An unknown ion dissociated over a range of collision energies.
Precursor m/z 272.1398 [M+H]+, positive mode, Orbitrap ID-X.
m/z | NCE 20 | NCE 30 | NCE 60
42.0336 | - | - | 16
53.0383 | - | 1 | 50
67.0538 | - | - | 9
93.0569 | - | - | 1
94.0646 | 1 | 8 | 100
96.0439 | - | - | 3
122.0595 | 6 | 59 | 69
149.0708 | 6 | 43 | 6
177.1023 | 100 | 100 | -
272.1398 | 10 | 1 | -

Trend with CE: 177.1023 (C10H13N2O+) dominant early, 94.0646 (C6H8N+) dominant late.
Fragments: 177.1023 C10H13N2O+, 149.0708 C8H9N2O+, 122.0595 C7H8NO+, 94.0646 C6H8N+, 42.0336 C2H4N+
Formula: C15H17N3O2
Smiles: CCN(C(=O)c1oc(C2CC2)nc1C)c1ccncc1
